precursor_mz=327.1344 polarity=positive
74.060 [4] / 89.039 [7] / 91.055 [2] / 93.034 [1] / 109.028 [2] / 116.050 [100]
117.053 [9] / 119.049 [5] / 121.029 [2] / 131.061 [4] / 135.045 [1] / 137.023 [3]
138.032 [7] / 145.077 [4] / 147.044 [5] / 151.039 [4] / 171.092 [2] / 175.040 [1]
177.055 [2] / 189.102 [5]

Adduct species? [M+H]+. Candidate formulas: C18H18N2O4 (+1.4 ppm), C10H19F5N2O4 (+1.9 ppm), C12H19N6O3P (+4.6 ppm), C13H27ClN2OS2 (+5.5 ppm), C12H27N2O2PS2 (+6.0 ppm); 54 CHNOPSFCl formulas within 10 ppm. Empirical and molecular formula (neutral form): C18H18N2O4. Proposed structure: N#Cc1ccc(CNCC(O)COc2ccc3c(c2)OCO3)cc1. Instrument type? Bruker timsTOF Pro 2. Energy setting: 40 eV. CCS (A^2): 182.0.
